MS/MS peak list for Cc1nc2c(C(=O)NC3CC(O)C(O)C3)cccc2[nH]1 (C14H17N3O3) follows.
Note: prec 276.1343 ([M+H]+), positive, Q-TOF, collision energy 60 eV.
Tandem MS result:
#mz  height
77.0390  0.05
90.0343  0.28
104.0502  0.40
116.0373  0.03
117.0454  0.09
131.0614  1.00
149.0715  0.03
158.0723  0.13
159.0615  0.28
CCS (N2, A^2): 171.5
